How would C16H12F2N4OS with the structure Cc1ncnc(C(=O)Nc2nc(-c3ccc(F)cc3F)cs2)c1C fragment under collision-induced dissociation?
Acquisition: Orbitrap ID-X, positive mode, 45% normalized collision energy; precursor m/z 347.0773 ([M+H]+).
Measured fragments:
107.0599; 100 C6H7N2+
66.0334; 53
109.0756; 12 C6H9N2+
239.0083; 7 C10H5F2N2OS+
80.0490; 6
329.0665; 4 C16H11F2N4S+
53.0383; 3
